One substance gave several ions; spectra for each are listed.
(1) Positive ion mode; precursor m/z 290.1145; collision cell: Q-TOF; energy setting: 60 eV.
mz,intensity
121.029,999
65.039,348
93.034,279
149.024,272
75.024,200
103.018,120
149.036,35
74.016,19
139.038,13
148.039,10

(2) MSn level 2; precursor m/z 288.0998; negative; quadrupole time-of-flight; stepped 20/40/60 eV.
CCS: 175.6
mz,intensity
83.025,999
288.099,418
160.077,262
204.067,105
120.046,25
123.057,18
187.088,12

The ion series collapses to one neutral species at 289.1072 from 290.1145 as [M+H]+; 289.1071 from 288.0998 as [M-H]-.
Q: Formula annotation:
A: C14H15N3O4
Q: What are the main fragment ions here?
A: from the [M-H]- precursor, 204.067 C11H10NO3-; 160.077 C10H10NO-; 83.025 C3H3N2O-
Q: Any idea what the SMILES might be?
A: OC(=O)c1cccc(C(=O)NC(CC)c2noc(C)n2)c1
Q: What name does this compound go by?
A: 3-{[1-(5-methyl-1,2,4-oxadiazol-3-yl)propyl]carbamoyl}benzoic acid
